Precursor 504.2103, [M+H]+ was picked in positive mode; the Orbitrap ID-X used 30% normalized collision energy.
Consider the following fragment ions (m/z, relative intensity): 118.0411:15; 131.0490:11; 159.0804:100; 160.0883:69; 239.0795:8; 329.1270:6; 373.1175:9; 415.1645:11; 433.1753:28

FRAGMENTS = 415.1645 C25H23N2O4+; 373.1175 C22H17N2O4+; 329.1270 C19H16F3N2+; 239.0795 C12H10F3N2+; 159.0804 C11H11O+; 131.0490 C9H7O+
FORMULA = C26H28F3N3O4
RDBE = 13
GROUPS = carboxylic acid, amide, benzene ring, pyrazole, trifluoromethyl
NAME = glucagon receptor antagonists-4
SMILES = CCCC(Oc1cc(C)c(-n2cc(C(F)(F)F)cn2)c(C)c1)c1ccc(C(=O)NCCC(=O)O)cc1
